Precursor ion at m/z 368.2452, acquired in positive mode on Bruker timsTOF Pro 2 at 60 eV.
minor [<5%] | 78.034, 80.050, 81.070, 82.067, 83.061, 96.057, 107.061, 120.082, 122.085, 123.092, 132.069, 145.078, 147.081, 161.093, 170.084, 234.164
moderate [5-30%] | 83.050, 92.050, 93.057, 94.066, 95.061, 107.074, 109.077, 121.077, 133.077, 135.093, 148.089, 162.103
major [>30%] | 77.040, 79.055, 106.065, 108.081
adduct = [M+H]+
neutral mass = 367.2372
fragments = 108.081 C7H10N+; 107.074 C7H9N+; 106.065 C7H8N+; 95.061 C5H7N2+; 77.040 C6H5+
formula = C21H29N5O
rdbe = 10
smiles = N(CC1CN(Cc2cncc(C)c2)CC1c1cncn1C)C(=O)C1(C)CC1
